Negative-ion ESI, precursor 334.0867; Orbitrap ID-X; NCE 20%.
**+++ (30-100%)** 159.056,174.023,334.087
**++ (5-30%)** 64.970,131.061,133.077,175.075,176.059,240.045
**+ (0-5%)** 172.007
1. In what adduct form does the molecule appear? [M-H]-
2. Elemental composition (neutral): C15H17N3O4S
3. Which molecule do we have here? 5-(3,4-DIMETHYL-1H-PYRAZOL-5-YL)-N-[(5-METHYLFURAN-2-YL)METHYL]FURAN-2-SULFONAMIDE
4. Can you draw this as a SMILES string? Cc1ccc(CNS(=O)(=O)c2ccc(-c3n[nH]c(C)c3C)o2)o1
